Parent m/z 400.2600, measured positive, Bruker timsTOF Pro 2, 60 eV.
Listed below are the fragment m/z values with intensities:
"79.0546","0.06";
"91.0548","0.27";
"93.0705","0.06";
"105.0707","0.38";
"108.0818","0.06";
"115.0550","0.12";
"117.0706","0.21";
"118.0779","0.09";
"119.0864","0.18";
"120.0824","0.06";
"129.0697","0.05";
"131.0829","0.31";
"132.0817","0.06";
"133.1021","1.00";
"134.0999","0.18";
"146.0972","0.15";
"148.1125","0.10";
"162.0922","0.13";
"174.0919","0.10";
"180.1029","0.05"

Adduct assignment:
[M+H]+
Suggest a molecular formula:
C23H33N3O3
Propose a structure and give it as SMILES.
CC(=O)NCC12CC(C(=O)NC(C)c3cc(C)cc(C)c3)(C1)C1(CCNCC1)O2
